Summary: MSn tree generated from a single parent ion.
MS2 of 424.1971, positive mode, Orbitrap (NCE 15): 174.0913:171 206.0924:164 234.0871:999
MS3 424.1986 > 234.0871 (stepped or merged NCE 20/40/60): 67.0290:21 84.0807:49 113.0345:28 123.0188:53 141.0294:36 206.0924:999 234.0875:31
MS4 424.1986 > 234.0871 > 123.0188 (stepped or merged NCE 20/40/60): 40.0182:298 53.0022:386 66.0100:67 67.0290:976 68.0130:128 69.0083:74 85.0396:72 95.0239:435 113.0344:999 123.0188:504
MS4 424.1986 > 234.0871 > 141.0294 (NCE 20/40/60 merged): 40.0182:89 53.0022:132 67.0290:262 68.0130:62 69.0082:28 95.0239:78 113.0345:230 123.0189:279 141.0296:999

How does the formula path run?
C22H26N5O4+ -(C11H14N2O)-> C11H12N3O3+ -(C6H9NO)-> C5H3N2O2+
1. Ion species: [M+H]+
2. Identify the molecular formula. C22H25N5O4
3. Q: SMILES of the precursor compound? c1ccc2c(c1)N(C(C)=O)CCC2NC(=O)C1CCCCN1C(=O)c1ccc(=O)[nH]n1
